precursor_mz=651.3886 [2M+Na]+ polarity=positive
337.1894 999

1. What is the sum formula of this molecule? C19H26N2O2
2. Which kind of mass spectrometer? Bruker timsTOF Pro 2
3. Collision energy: stepped 20/40/60 eV
4. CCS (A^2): 242.7
